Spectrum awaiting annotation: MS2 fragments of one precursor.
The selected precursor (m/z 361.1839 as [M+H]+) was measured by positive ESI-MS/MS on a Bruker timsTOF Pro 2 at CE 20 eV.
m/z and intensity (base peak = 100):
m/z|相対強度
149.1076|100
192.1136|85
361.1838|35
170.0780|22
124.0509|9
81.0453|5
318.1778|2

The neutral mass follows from [M+H]+ as 361.1839 - 1.0073 = 360.1766 Da.
formula_candidates=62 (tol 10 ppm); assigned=C19H22F2N4O; error=+1.3 ppm; rdbe=10
Which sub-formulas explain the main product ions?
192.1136 C10H14N3O+, loss of C9H9F2N
170.0780 C9H10F2N+, loss of C10H13N3O
149.1076 C9H13N2+, loss of C10H10F2N2O
124.0509 C5H6N3O+, loss of C14H17F2N
81.0453 C4H5N2+, loss of C15H18F2N2O
These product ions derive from n1(C2CCCC2)ccc(CNC(=O)N2CCc3c(F)cc(F)cc3C2)n1, molecular formula C19H22F2N4O.
